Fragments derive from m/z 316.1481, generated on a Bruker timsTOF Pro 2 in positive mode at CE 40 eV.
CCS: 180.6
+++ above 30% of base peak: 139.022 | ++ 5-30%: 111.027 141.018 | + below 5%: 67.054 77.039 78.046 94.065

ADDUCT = [M+H]+
FORMULA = C17H21N3OS
SMILES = Cc1cc(C(=O)N2CCN(Cc3cccnc3)CC2)c(C)s1
